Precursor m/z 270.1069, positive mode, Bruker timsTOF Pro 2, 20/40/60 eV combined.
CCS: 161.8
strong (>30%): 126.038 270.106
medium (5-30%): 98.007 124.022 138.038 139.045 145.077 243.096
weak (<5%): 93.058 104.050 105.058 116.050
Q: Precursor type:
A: [M+H]+
Q: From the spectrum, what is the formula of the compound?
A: C15H15N3S
Q: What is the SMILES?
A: N#CCc1ccc(NCc2cnc(C3CC3)s2)cc1
Q: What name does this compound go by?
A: 2-(4-{[(2-cyclopropyl-1,3-thiazol-5-yl)methyl]amino}phenyl)acetonitrile
